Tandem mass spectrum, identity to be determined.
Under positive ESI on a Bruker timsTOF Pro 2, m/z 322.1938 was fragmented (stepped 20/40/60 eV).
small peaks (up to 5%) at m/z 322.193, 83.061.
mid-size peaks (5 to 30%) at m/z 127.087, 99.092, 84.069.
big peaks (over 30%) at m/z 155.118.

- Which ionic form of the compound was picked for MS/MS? [M+H]+
- Which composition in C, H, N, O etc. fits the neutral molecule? C17H24FN3O2
- Can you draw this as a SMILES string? CN(Cc1ccccc1F)C(=O)C1(N2CCNCC2)CCOC1
- What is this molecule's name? N-[(2-fluorophenyl)methyl]-N-methyl-3-(piperazin-1-yl)oxolane-3-carboxamide
